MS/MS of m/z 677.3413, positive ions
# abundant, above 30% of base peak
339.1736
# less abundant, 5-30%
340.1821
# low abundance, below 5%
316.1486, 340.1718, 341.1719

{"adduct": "[2M+H]+", "formula": "C17H26N2O3S", "instrument": "Bruker timsTOF Pro 2", "collision_energy": "20 eV", "ccs": "267.1"}
